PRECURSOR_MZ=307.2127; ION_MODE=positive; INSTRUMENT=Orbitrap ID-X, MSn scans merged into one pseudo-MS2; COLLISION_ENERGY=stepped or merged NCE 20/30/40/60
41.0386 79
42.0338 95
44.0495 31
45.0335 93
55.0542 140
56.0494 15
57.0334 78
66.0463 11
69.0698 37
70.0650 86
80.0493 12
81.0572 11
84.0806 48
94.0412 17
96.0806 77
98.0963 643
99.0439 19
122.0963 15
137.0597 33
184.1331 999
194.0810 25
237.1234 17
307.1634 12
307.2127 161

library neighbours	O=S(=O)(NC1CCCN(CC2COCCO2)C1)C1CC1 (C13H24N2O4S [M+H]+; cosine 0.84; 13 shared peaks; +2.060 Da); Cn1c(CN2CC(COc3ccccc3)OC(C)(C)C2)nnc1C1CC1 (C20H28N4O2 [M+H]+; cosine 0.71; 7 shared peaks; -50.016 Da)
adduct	[M+H]+
neutral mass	306.2056
candidate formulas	C16H26N4O2 (-0.5 ppm), C11H27ClN8 (+2.3 ppm), C13H27FN4O3 (-4.2 ppm); 7 CHNOPSFCl formulas within 5 ppm
formula	C16H26N4O2
diagnostic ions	84.0806 = tetrahydropyridinium (piperidine type)
smiles	Cc1cnc(N(C)C2CCCN(CC3COCCO3)C2)nc1
name	N-{1-[(1,4-dioxan-2-yl)methyl]piperidin-3-yl}-N,5-dimethylpyrimidin-2-amine
